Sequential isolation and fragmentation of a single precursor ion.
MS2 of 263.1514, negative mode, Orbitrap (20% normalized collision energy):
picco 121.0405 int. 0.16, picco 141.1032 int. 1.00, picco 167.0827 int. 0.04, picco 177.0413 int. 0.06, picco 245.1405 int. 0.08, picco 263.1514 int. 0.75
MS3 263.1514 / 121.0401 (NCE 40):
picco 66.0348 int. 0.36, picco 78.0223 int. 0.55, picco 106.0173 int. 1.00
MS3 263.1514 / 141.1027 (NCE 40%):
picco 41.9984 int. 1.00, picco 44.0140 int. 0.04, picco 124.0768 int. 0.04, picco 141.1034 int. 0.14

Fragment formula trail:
C13H19N4O2-, minus C7H14N2O gives C6H5N2O-
C13H19N4O2-, minus C6H6N2O gives C7H13N2O-
{"adduct": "[M-H]-", "formula": "C13H20N4O2", "smiles": "Cn1cc(CC(=O)NC2(C(N)=O)CCCCC2)cn1"}
